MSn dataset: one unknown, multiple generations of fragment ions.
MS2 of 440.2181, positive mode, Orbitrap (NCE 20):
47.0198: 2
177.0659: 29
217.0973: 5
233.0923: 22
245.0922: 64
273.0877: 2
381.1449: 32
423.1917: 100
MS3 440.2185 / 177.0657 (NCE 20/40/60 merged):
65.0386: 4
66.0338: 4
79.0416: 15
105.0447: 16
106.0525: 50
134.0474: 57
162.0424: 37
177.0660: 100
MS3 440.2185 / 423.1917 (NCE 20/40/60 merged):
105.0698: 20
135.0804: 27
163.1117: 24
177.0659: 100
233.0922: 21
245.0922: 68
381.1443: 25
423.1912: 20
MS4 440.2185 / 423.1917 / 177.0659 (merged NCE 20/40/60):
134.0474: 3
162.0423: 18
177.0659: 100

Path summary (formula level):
C24H30N3O5+, minus C15H21NO3 gives C9H9N2O2+
C24H30N3O5+, minus H3N gives C24H27N2O5+, minus C15H18O3 gives C9H9N2O2+
Precursor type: [M+NH4]+
Which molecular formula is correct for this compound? C24H26N2O5
Molecular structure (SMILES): COc1ccc(NC(=O)c2ccco2)cc1NC(=O)COc1cc(C)ccc1C(C)C
